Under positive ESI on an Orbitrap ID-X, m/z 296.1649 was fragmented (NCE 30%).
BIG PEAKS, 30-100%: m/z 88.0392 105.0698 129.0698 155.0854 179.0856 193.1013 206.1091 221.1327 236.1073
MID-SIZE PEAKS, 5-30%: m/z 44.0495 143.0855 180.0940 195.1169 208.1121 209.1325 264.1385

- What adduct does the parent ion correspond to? [M+H-H2O]+
- Monoisotopic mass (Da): 313.1678
- Which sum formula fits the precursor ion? C19H22NO2+
- Fragment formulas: 236.1073 C16H14NO+, 221.1327 C17H17+, 129.0698 C10H9+, 105.0698 C8H9+, 88.0392 C3H6NO2+
- Annotation, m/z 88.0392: C3H6NO2+
- The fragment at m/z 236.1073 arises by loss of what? C3H8O
- Formula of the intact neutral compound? C19H23NO3
- What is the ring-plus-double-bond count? 9
- Class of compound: Organoheterocyclic compounds / Indoles and derivatives
- What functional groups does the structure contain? alcohol; methoxy; carbamate; benzene ring; pyrrolidine; alkyne
- Name: Mavoglurant
- Inferred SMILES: COC(=O)N1CCC2C1CCCC2(O)C#Cc1cccc(C)c1
